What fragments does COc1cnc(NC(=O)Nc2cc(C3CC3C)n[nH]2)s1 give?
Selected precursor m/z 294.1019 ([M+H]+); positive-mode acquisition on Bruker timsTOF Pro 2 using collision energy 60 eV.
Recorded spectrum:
66.035 2
69.009 4
80.050 3
88.010 37 C2H4N2S+
89.007 3
96.056 5 C4H6N3+
110.035 6 C4H4N3O+
113.989 4
116.004 36
122.036 100 C5H4N3O+
131.028 7 C4H7N2OS+
136.051 4 C6H6N3O+
141.984 3
148.051 4 C7H6N3O+
149.058 3
164.082 4 C8H10N3O+
Collision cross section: 168.7
